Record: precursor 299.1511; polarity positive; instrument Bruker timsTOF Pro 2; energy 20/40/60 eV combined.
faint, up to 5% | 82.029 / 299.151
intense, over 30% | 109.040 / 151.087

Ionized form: [M+H]+. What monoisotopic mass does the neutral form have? 298.1430. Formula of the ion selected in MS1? C16H19N4O2+. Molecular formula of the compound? C16H18N4O2. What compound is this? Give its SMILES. COc1ccccc1-c1noc(-c2cnn(C(C)C)c2C)n1.
